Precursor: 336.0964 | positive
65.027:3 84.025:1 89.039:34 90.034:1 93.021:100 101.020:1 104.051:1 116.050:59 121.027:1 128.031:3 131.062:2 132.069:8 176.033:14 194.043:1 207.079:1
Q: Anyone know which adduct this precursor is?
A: [M+H]+
Q: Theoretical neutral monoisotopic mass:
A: 335.0882
Q: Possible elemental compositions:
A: C13H22ClN3OS2 (-0.5 ppm), C13H13F4N3O3 (-0.5 ppm), C7H14F4N7O2P (+2.5 ppm), C16H12F3N3O2 (+2.9 ppm), C19H11F2N3O (+6.3 ppm); 80 CHNOPSFCl formulas within 10 ppm
Q: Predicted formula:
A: C16H12F3N3O2
Q: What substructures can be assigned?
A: amide; benzene ring; pyridine; indole; trifluoromethyl
Q: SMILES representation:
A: O=C(Nc1ccc2[nH]ccc2c1)c1cccc(OCC(F)(F)F)n1
Q: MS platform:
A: Bruker timsTOF Pro 2
Q: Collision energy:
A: 60 eV
